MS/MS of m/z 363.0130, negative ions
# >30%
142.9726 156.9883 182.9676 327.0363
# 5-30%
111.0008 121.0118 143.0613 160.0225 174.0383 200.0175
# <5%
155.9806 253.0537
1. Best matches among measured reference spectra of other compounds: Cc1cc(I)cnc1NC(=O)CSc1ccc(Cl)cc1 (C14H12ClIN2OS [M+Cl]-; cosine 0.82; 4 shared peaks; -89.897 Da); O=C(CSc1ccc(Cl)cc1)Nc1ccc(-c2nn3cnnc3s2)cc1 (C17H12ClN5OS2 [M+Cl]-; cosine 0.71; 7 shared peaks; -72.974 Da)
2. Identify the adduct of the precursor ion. [M+Cl]-
3. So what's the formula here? C17H13ClN2OS
4. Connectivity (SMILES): N(C(=O)CSc1ccc(Cl)cc1)c1cccc2ncccc12
5. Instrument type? Orbitrap ID-X, MSn scans merged into one pseudo-MS2
6. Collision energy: NCE 15/20/40/60 merged
